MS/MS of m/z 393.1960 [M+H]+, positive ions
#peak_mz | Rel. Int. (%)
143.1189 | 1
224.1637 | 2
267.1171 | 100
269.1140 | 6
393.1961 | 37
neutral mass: 392.1882
formula: C19H28N4O3S
smiles: Cc1ccc(C)c(S(=O)(=O)N2CCN(Cc3noc(C(C)(C)C)n3)CC2)c1
instrument: Bruker timsTOF Pro 2
collision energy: 20 eV
ccs: 198.9
